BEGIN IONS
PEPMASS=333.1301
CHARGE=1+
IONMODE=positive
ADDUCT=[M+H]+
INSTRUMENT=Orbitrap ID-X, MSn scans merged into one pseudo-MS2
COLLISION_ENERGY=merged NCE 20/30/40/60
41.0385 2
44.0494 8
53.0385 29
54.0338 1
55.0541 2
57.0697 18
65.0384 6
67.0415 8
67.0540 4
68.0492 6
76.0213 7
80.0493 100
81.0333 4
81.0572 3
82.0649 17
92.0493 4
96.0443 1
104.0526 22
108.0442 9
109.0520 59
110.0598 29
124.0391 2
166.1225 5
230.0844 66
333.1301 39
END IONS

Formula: C14H24N2O3S2
Precursor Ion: C14H25N2O3S2+
Fragments: 230.0844 C10H16NO3S+; 110.0598 C6H8NO+; 109.0520 C6H7NO+; 80.0493 C5H6N+; 53.0385 C4H5+
Diagnostic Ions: 57.0697 = butyl cation
Smiles: CC(C)CS(=O)(=O)NCC(c1ccoc1)N1CCSCC1
